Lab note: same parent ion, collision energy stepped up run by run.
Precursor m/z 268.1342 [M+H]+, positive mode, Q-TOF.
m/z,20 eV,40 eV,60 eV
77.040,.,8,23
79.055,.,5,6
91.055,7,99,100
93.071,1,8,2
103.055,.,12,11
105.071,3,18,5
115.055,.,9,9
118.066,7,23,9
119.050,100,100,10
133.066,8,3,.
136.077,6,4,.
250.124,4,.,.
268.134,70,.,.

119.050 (C8H7O+) rules the low-energy spectrum, and 91.055 (C7H7+) rules the high-energy one.
FRAGMENTS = 119.050 C8H7O+; 118.066 C8H8N+; 105.071 C8H9+; 103.055 C8H7+; 91.055 C7H7+; 77.040 C6H5+
FORMULA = C17H17NO2
SMILES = Cc1ccc(C(=O)NC2(c3ccccc3)COC2)cc1
